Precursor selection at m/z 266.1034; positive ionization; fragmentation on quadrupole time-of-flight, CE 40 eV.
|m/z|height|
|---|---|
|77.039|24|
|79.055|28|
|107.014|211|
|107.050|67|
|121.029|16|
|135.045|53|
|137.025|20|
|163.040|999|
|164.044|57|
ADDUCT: [M+H]+
FORMULA: C13H15NO5
NAME: 3-[(2,3-dihydro-1,4-benzodioxin-5-yl)formamido]-2-methylpropanoic acid
SMILES: CC(CNC(=O)c1cccc2c1OCCO2)C(=O)O
